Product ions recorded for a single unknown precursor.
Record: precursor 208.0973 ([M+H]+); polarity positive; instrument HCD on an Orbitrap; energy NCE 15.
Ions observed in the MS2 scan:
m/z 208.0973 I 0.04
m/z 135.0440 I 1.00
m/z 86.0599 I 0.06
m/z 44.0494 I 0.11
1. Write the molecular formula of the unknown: C11H13NO3
2. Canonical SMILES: CC(=O)N(C)Cc1ccc2c(c1)OCO2
